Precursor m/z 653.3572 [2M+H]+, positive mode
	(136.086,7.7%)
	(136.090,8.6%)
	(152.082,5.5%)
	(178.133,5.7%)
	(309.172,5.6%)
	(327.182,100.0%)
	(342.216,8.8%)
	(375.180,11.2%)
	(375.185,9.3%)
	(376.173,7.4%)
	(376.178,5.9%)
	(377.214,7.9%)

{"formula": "C18H22N4O2", "groups": "amide; benzene ring", "smiles": "O=C(NCCc1nnc2n1CCC2)c1ccc(OCC2CC2)cc1", "instrument": "Bruker timsTOF Pro 2", "collision_energy": "20/40/60 eV combined", "ccs": "258.7"}
